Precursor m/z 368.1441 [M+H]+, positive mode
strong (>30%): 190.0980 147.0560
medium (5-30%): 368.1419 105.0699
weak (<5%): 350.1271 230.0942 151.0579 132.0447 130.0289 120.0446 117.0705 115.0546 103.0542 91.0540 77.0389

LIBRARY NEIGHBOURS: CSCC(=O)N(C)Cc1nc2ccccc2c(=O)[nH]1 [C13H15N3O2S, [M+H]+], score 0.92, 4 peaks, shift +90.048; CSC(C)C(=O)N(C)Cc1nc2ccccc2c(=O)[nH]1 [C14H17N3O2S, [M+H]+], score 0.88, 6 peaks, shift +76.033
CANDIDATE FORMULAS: C16H21N3O7 (-3.1 ppm), C20H21N3O2S (+3.7 ppm), C15H26ClNO7 (-8.1 ppm); 87 CHNOPSFCl formulas within 10 ppm
FORMULA: C20H21N3O2S
FRAGMENTS: 190.0980 C10H12N3O+; 151.0579 C9H11S+; 147.0560 C8H7N2O+; 105.0699 C8H9+
SMILES: CN(Cc1nc2ccccc2c(=O)[nH]1)C(=O)CSCCc1ccccc1
INSTRUMENT: Bruker timsTOF Pro 2
COLLISION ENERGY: 20/40/60 eV combined
CCS: 182.2
